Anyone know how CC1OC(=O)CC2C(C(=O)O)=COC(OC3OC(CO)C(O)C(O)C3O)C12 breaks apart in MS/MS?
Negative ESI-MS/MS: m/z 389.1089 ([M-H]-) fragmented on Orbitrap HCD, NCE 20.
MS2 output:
{"mzs": [59.0135, 69.0343, 71.0134, 89.0241, 101.0244, 113.0239, 119.0347, 121.0656, 165.0553, 179.0558, 183.0656, 209.0447, 227.0554, 389.1065], "intensities": [0.719, 0.125, 0.121, 0.312, 0.109, 0.136, 0.194, 0.760, 0.464, 0.226, 1.000, 0.107, 0.461, 0.624], "label": ["C2H3O2-", "C4H5O-", "C3H3O2-", "C3H5O3-", "C4H5O3-", "C5H5O3-", "C4H7O4-", "C8H9O-", "C9H9O3-", "C6H11O6-", "C9H11O4-", "C10H9O5-", "C10H11O6-", "C16H21O11-"]}
